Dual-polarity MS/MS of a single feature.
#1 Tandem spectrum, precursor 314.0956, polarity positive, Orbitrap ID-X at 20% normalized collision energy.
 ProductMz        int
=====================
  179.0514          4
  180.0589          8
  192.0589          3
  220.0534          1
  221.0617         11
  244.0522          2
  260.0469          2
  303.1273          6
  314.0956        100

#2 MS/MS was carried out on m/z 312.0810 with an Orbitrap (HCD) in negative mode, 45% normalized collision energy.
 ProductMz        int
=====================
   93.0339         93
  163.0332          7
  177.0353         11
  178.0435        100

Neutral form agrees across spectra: 313.0883 from 314.0956 as [M+H]+, 313.0883 from 312.0810 as [M-H]-.
What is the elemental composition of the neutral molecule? C16H15N3O2S
Which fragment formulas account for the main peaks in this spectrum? from the [M+H]+ precursor, 221.0617 C10H11N3OS+; 192.0589 C9H10N3S+; 180.0589 C8H10N3S+
Best-matching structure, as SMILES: Cc1cc(C)c2sc(NC(=O)COc3ccccc3)nc2n1
